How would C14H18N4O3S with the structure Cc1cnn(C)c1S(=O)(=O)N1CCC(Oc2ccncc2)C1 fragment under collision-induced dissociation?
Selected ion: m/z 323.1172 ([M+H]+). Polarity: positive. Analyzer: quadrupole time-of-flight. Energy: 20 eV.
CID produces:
big peaks [>30%]: m/z 96.045 [C5H6NO+]; 159.023; 228.081 [C9H14N3O2S+]; 323.118 [C14H19N4O3S+]
mid-size peaks [5-30%]: m/z 230.078
small peaks [<5%]: m/z 254.062
CCS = 174.0
